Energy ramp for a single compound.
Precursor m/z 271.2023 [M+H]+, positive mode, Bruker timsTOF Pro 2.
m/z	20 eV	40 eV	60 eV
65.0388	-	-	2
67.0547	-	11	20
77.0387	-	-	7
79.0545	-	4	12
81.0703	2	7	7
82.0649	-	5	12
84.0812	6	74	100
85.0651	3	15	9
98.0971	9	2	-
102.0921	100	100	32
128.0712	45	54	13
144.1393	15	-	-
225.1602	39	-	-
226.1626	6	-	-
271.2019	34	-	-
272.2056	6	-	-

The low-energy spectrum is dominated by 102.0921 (C5H12NO+), the high-energy spectrum by 84.0812 (C5H10N+).
FRAGMENTS: 225.1602 C12H21N2O2+; 144.1393 C8H18NO+; 128.0712 C6H10NO2+; 102.0921 C5H12NO+; 85.0651 C5H9O+; 84.0812 C5H10N+; 82.0649 C5H8N+; 79.0545 C6H7+
FORMULA: C14H26N2O3
SMILES: CCOC1CC(CCNC(=O)N2CCCC2CO)C1
